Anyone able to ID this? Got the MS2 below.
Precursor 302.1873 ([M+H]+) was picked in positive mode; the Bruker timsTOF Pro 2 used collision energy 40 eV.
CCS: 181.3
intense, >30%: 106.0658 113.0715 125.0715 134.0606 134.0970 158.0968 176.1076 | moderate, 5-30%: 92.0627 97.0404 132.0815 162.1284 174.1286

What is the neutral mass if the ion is [M+H]+? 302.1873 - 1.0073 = 301.1800 Da.
With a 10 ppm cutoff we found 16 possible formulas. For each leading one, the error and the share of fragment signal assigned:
C14H24FN3O3 -0.5 ppm, 58%
C17H23N3O2 +3.3 ppm, 100%
C10H20FN9O +8.4 ppm, 100%
Fragment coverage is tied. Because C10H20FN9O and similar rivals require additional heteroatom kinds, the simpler C17H23N3O2 is chosen (+3.3 ppm; RDBE 8).
Interpretation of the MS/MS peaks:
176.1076 C11H14NO+, loss of C6H10N2O
158.0968 C11H12N+, loss of C6H12N2O2
134.0970 C9H12N+, loss of C8H12N2O2
134.0606 C8H8NO+, loss of C9H16N2O
125.0715 C6H9N2O+, loss of C11H15NO
113.0715 C5H9N2O+, loss of C12H15NO
106.0658 C7H8N+, loss of C10H16N2O2
On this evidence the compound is N-(2-tert-butylphenyl)-2-[(1-ethyl-1H-pyrazol-4-yl)oxy]acetamide (C17H23N3O2), SMILES CCn1cc(OCC(=O)Nc2ccccc2C(C)(C)C)cn1.
